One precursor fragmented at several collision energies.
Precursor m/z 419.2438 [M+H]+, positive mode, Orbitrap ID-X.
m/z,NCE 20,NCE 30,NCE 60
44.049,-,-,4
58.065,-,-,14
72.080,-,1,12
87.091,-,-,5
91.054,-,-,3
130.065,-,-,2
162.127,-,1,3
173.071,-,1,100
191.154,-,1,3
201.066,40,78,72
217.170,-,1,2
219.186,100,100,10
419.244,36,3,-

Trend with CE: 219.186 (C14H23N2+) dominant early, 173.071 (C10H9N2O+) dominant late.
What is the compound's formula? C25H30N4O2
Structural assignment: O=C(CCc1nc2ccccc2c(=O)[nH]1)N1CCCN(CCCc2ccccc2)CC1
